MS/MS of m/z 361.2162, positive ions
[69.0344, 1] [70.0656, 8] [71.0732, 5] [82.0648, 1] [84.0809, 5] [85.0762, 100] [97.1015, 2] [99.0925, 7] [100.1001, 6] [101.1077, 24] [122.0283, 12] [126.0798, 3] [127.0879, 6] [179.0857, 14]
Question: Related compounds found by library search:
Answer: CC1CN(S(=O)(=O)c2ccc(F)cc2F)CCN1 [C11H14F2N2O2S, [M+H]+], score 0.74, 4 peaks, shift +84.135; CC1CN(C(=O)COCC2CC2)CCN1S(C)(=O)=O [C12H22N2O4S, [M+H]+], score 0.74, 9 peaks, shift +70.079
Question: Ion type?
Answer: [M+H]+
Question: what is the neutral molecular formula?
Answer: C17H32N2O4S
Question: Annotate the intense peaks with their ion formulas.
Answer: 127.0879 C6H11N2O+, 122.0283 C3H8NO2S+, 101.1077 C5H13N2+, 99.0925 C5H11N2+, 70.0656 C4H8N+
Question: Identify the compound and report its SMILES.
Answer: C1CCC(C)CC1OC(CC)C(=O)N1CCN(S(C)(=O)=O)C(C)C1
Question: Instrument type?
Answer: Bruker timsTOF Pro 2
Question: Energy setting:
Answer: 60 eV
Question: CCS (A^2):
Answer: 187.0
